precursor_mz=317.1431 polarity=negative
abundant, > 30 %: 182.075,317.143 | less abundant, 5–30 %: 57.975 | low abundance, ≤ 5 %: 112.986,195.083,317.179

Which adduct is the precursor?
[M-H]-
Neutral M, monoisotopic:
318.1514
Top-ranked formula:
C16H22N4OS
Precursor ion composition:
C16H21N4OS-
Candidate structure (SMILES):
COc1cccc(NCc2n[nH]c(=S)n2C2CCCCC2)c1
Which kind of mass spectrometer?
Orbitrap ID-X
CE:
20% (normalized)
